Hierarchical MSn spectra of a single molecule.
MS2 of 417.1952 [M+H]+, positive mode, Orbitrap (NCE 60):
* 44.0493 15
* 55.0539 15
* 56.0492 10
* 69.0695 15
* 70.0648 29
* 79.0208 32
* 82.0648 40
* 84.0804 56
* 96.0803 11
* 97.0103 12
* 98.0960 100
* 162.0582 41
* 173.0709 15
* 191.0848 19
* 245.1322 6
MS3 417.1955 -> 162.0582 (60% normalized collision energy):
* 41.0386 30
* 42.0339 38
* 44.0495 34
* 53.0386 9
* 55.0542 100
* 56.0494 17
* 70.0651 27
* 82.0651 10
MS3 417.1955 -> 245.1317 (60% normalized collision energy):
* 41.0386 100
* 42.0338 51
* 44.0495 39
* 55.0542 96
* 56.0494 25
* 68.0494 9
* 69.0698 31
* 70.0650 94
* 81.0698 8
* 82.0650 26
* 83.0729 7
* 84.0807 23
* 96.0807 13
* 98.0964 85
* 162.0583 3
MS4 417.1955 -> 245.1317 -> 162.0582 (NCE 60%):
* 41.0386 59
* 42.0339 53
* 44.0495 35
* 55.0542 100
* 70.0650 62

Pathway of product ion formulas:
C21H29N4O3S+ -(C15H17N3O)-> C6H12NO2S+
C21H29N4O3S+ -(C10H8N2O)-> C11H21N2O2S+ -(C5H9N)-> C6H12NO2S+
{"formula": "C21H28N4O3S", "smiles": "O=S(=O)(N1CCCCCC1)N1CCC(COc2ccc(-c3ccccc3)nn2)C1"}
